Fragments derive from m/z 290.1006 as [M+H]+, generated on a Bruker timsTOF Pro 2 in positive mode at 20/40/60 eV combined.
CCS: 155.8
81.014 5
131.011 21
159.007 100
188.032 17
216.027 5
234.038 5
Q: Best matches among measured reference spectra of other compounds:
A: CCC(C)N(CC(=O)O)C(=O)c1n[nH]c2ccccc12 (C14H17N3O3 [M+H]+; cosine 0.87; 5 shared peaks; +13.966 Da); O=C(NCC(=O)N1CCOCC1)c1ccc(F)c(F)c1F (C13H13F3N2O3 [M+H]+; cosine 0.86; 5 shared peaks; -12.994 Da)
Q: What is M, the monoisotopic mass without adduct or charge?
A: 289.0926
Q: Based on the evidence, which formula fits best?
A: C13H14F3NO3
Q: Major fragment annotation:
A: 234.038 C9H7F3NO3+, 188.032 C8H5F3NO+, 131.011 C6H2F3+
Q: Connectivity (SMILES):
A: CCC(C)N(CC(=O)O)C(=O)c1ccc(F)c(F)c1F
